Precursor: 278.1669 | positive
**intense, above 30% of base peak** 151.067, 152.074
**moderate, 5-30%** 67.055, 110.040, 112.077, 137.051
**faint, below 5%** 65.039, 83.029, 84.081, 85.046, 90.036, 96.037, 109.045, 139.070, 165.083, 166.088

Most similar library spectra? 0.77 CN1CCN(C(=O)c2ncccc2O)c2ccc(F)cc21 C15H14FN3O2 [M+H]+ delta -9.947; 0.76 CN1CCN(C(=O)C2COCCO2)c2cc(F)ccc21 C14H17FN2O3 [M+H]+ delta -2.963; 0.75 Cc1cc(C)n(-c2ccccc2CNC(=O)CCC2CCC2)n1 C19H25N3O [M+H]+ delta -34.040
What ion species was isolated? [M+H]+
Uncharged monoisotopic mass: 277.1590
Anyone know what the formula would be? C15H20FN3O
Which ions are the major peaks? 152.074 C8H9FN2+; 151.067 C8H8FN2+; 137.051 C7H6FN2+
2D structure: CN1CCN(C(=O)C2CCC(N)C2)c2ccc(F)cc21
Which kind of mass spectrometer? Bruker timsTOF Pro 2
CE: 60 eV
CCS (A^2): 252.3
